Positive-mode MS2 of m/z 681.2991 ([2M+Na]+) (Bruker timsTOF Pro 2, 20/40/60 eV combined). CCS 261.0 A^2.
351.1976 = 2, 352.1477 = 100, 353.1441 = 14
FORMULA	C18H23N3OS
